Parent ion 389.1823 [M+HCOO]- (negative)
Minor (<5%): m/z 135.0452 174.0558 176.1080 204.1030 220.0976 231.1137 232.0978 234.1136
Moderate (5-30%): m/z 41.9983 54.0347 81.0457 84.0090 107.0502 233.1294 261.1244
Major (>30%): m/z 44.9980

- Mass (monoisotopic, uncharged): 344.1848
- Possible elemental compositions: C18H24N4O3 (-2.2 ppm), C11H21FN10O2 (+2.3 ppm), C11H29N4O6P (+4.7 ppm), C13H27F3N4OS (-4.9 ppm); 25 CHNOPSFCl formulas within 5 ppm
- Best-fit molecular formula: C18H24N4O3
- Assign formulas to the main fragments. 261.1244 C14H17N2O3-, 84.0090 C3H2NO2-, 54.0347 C3H4N-
- Total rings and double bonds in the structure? 9
- Identify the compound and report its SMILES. Cc1cc(C(=O)NCC(O)c2ccnn2C)ccc1N1CCOCC1
- Instrument: Orbitrap ID-X
- Which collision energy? 60% (normalized)
